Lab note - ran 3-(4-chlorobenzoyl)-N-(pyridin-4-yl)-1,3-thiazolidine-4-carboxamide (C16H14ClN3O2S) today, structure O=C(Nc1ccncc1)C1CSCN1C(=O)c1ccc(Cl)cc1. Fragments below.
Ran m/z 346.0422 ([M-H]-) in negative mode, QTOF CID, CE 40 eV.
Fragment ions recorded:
strong (>30%): 84.975 179.028 93.046 180.022 194.002
medium (5-30%): 231.034 170.968 111.001
Collision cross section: 180.8
